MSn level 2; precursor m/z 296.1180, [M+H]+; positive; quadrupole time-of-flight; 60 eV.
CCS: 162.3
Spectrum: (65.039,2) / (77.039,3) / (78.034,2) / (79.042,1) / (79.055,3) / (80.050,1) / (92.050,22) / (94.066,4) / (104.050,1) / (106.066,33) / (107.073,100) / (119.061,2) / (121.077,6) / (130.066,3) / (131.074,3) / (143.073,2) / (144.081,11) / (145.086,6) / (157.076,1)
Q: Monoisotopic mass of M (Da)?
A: 295.1103
Q: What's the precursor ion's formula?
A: C12H18N5O2S+
Q: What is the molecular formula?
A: C12H17N5O2S
Q: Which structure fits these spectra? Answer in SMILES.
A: Cc1cccnc1Cn1nnc(C(C)(C)S(C)(=O)=O)n1
